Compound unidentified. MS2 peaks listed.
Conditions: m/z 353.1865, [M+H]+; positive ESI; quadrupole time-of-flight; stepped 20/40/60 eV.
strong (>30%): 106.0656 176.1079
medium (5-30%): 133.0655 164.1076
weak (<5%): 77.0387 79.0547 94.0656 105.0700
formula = C21H24N2O3
smiles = CC(C)C(=O)Nc1ccc(CNC(=O)C2OCCc3ccccc32)cc1
name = N-{[4-(2-methylpropanamido)phenyl]methyl}-3,4-dihydro-1H-2-benzopyran-1-carboxamide
